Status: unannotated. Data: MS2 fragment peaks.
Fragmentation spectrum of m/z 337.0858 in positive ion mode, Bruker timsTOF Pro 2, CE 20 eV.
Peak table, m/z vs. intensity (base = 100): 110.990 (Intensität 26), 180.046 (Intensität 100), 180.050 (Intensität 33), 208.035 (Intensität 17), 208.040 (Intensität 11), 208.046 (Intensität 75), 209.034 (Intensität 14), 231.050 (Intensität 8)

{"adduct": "[M+H]+", "formula": "C15H16N2O5S", "smiles": "O=C(O)C1CCCCN1S(=O)(=O)c1ccccc1-c1ccno1"}
